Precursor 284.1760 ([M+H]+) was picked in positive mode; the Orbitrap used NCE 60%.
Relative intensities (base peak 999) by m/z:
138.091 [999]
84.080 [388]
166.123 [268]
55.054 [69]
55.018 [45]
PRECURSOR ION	C17H22N3O+
FORMULA	C17H21N3O
GROUPS	amide, benzene ring, pyrrolidine, imidazole
SMILES	O=C(C1CCC1)N1CCCC1Cn1cnc2ccccc21
